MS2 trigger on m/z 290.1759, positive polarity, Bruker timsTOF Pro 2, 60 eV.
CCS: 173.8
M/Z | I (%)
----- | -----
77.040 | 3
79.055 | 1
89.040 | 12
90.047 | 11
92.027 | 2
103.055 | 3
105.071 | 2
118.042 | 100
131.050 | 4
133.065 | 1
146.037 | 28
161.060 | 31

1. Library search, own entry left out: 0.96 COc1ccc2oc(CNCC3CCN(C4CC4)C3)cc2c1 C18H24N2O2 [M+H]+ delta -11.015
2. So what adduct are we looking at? [M+H]+
3. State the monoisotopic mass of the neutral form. 289.1678
4. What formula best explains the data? C17H23NO3
5. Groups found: alcohol, methoxy, tertiary amine, benzene ring, piperidine, furan
6. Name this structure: 2-{1-[(5-methoxy-1-benzofuran-2-yl)methyl]piperidin-3-yl}ethan-1-ol
7. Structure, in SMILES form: COc1ccc2oc(CN3CCCC(CCO)C3)cc2c1
